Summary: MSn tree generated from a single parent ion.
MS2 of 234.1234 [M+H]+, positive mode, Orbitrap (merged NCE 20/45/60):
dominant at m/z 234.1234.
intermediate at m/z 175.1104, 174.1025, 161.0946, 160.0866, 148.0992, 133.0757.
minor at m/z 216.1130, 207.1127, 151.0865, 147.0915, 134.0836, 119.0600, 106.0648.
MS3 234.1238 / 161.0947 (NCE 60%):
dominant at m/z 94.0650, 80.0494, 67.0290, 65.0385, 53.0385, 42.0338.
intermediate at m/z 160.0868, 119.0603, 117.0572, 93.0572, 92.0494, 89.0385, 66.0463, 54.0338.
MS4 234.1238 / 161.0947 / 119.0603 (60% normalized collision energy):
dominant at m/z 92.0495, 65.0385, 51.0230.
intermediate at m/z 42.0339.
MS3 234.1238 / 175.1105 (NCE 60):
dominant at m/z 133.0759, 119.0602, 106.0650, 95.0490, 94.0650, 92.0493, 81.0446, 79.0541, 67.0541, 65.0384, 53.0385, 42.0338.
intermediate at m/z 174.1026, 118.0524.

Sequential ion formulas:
C12H16N3O2+, minus C3H5O2 gives C9H11N3+, minus C2H4N gives C7H7N2+
C12H16N3O2+, minus C2H3O2 gives C10H13N3+
FORMULA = C12H15N3O2
SMILES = Cc1cc2nc(C)c(CCC(=O)O)c(C)n2n1
